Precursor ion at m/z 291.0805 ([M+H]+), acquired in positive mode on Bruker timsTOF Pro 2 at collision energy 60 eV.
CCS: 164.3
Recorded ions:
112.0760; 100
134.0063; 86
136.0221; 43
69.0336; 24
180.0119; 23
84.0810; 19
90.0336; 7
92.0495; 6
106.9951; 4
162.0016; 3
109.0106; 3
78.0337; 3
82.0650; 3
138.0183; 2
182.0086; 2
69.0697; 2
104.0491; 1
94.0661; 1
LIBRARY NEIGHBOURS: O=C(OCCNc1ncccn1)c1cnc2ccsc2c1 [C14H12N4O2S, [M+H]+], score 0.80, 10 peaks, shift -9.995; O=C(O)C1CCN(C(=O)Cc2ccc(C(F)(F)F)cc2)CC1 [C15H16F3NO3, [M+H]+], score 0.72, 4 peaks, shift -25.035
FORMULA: C14H14N2O3S
PRECURSOR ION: C14H15N2O3S+
FRAGMENTS: 180.0119 C8H6NO2S+, 136.0221 C7H6NS+, 134.0063 C7H4NS+, 112.0760 C6H10NO+, 69.0336 C4H5O+
SMILES: C(=O)(OCCN1CCCC1=O)c1cnc2ccsc2c1
